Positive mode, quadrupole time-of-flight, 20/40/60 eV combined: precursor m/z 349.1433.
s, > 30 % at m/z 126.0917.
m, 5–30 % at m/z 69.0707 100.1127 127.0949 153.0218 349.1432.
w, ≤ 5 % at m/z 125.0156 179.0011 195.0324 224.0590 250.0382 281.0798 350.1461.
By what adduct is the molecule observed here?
[M+H]+
Mass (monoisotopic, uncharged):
348.1353
What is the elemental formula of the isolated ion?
C17H22ClN4O2+
Which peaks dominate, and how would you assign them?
250.0382 C11H9ClN3O2+, 224.0590 C10H11ClN3O+, 153.0218 C7H6ClN2+, 126.0917 C7H12NO+, 100.1127 C6H14N+, 69.0707 C5H9+
m/z 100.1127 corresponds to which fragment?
C6H14N+
To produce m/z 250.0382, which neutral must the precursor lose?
C6H13N
Is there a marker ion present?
125.0156 = chlorobenzyl
Which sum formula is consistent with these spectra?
C17H21ClN4O2
Double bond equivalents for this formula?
9
Detected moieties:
urea, benzene ring, aryl chloride
Structure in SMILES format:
CN(C(=O)NCCc1nc(-c2cccc(Cl)c2)no1)C1CCCC1
